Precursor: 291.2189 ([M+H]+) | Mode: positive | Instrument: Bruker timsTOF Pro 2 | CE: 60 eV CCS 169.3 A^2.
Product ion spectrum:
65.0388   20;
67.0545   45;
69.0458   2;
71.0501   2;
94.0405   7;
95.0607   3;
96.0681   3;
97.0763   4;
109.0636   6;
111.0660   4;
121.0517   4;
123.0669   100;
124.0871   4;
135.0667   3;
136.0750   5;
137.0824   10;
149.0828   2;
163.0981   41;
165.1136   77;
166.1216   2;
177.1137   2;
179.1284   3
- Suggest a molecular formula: C16H26N4O
- Predicted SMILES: COC(Cn1c(C2CCC2)nnc1N1CCCC1)C1CC1
